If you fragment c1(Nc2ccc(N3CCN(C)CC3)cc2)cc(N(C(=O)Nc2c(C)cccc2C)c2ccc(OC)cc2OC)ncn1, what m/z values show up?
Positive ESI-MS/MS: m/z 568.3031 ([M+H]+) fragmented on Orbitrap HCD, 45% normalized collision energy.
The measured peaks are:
Large, over 30%: m/z 377.1987 / 421.2366
Medium, 5 to 30%: m/z 131.0855 / 183.0807 / 184.0843 / 214.1346 / 268.1563 / 388.2021 / 406.2126
Small, up to 5%: m/z 58.0650 / 70.0651 / 132.0890 / 176.0710 / 286.1677 / 336.1466 / 362.1719 / 389.2101 / 419.2198
